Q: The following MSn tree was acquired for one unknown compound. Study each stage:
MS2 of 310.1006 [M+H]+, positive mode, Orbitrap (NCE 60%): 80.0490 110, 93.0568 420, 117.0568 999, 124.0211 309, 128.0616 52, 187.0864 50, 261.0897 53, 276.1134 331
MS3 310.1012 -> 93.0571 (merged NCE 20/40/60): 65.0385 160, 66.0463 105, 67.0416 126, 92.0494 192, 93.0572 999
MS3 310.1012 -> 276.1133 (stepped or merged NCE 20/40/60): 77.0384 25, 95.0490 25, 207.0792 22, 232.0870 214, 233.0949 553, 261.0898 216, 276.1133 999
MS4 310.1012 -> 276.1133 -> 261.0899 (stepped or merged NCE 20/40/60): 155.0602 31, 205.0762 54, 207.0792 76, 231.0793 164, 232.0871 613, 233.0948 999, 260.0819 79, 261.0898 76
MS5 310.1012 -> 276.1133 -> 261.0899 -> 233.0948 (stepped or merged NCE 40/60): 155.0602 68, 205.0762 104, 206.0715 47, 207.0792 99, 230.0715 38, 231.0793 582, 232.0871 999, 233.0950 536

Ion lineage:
C17H16N3OS+ -(C11H9N2OS)-> C6H7N+
C17H16N3OS+ -(H2S)-> C17H14N3O+ -(CH3)-> C16H11N3O+ -(CO)-> C15H11N3+
Chemical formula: C17H15N3OS. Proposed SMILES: COc1cccc(-c2ccc(SCc3ccncc3)nn2)c1.
